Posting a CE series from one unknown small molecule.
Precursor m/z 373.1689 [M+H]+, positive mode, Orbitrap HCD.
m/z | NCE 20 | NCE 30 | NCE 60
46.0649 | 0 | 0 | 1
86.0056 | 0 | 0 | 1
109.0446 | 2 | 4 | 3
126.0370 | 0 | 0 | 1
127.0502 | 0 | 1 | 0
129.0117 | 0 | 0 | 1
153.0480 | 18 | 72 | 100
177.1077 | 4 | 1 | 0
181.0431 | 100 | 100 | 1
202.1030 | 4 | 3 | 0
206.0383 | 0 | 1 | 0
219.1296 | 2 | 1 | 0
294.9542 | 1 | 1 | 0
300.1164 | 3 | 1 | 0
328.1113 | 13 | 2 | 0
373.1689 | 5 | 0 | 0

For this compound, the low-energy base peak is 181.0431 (C8H9N2OS+) and the high-energy base peak is 153.0480 (C7H9N2S+).
Q: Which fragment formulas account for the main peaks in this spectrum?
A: 328.1113 C17H18N3O2S+; 181.0431 C8H9N2OS+; 153.0480 C7H9N2S+
Q: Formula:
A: C19H24N4O2S
Q: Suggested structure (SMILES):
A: CN(C)C(=O)C(Cc1ccccc1)NC(=O)C1CCCN1c1nccs1
Q: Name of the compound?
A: N,N-dimethyl-3-phenyl-2-{[1-(1,3-thiazol-2-yl)pyrrolidin-2-yl]formamido}propanamide
